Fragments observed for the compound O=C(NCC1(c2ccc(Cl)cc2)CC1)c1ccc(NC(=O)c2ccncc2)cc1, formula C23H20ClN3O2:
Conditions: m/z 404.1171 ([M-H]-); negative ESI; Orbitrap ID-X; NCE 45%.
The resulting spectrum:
# S (> 30 %)
41.998 [CNO-]	92.050 [C6H6N-]	161.035 [C8H5N2O2-]	196.064	197.071 [C12H9N2O-]	240.077 [C13H10N3O2-]	252.077 [C14H10N3O2-]	325.074 [C18H14ClN2O2-]	404.117 [C23H19ClN3O2-]
# M (5–30 %)
118.029 [C7H4NO-]	122.024	151.031 [C9H8Cl-]	178.042 [C10H9ClN-]	206.037 [C11H9ClNO-]	210.079	282.069 [C17H13ClNO-]
